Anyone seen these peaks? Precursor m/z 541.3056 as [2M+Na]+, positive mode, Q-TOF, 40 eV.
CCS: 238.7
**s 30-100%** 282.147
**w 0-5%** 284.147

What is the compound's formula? C16H21NO2
Top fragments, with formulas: 282.147 C16H21NNaO2+
IHD? 7
